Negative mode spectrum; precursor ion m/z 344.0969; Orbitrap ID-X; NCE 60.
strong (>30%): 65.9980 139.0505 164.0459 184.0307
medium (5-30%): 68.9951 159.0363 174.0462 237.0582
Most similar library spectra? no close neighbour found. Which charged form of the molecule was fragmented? [M-H]-. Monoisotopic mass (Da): 345.1037. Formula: C16H13F2N5O2. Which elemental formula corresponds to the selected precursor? C16H12F2N5O2-. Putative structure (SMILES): COC(=O)c1cnn(-c2cc(Nc3c(F)cccc3F)ncn2)c1C.
